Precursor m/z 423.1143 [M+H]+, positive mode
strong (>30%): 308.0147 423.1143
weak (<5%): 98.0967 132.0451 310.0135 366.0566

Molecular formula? C20H23ClN2O4S. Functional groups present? amide; sulfonamide; benzene ring; morpholine; aryl chloride. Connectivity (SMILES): CC1CN(C(=O)c2ccc(CNS(=O)(=O)c3cccc(Cl)c3)cc2)CC(C)O1. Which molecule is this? 3-chloro-N-{[4-(2,6-dimethylmorpholine-4-carbonyl)phenyl]methyl}benzene-1-sulfonamide. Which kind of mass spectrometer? Bruker timsTOF Pro 2. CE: 20 eV. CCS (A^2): 197.2.
